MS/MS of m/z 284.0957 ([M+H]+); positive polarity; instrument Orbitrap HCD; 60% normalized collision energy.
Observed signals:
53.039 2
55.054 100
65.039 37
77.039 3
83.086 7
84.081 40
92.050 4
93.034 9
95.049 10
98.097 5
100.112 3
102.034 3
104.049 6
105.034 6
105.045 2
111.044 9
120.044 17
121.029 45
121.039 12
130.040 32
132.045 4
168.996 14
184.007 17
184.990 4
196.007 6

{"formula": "C13H17NO4S", "smiles": "CC1CCCCN1S(=O)(=O)c1ccccc1C(=O)O"}
